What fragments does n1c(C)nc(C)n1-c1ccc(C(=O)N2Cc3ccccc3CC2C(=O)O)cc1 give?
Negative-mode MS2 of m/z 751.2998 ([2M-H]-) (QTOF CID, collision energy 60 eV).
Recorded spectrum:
dominant [above 30% of base peak]: 172.0883 [C10H10N3-]; 331.1563 [C20H19N4O-]
intermediate [5-30%]: 130.0660 [C9H8N-]; 158.0613 [C10H8NO-]; 303.1625 [C19H19N4-]; 313.1464 [C20H17N4-]; 329.1418 [C20H17N4O-]
Ion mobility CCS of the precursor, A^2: 272.3
